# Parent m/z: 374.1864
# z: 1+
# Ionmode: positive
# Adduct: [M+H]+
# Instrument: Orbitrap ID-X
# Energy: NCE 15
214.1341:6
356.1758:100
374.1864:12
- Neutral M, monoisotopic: 373.1790
- Assigned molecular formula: C23H23N3O2
- Give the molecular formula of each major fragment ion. 356.1758 C23H22N3O+; 214.1341 C13H16N3+
- List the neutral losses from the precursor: H2O (water) to 356.1758
- SMILES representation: O=C(CCC(=O)c1ccccc1)Nc1ccccc1-c1cn2c(n1)CCCC2
